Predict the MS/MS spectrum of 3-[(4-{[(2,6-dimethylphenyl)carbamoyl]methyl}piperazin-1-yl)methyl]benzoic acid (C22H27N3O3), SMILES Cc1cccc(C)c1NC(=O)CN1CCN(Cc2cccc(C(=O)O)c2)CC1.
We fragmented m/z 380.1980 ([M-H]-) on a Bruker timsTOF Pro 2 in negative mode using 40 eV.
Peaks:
120.0817;97 [C8H10N-]
143.0739;14 [C10H9N-]
146.0608;25 [C9H8NO-]
189.1044;11 [C11H13N2O-]
203.0751;4
244.1449;5 [C14H18N3O-]
318.1840;5
318.1966;30 [C21H24N3-]
318.2064;5
319.1416;2 [C20H19N2O2-]
319.2115;5
336.2078;100 [C21H26N3O-]
380.1961;4 [C22H26N3O3-]
CCS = 218.1
